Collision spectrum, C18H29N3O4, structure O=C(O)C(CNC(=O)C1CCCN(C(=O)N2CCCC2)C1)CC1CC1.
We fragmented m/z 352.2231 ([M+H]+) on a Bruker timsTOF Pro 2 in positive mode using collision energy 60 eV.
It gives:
193.1716=9.0% | 139.0878=12.2% | 137.0715=9.0% | 128.0717=24.9% | 112.0763=27.0% |
110.0606=10.2% | 109.0655=11.9% | 98.0607=92.0% | 94.0655=19.3% | 84.0812=100.0% |
81.0702=52.0% | 79.0548=36.2%
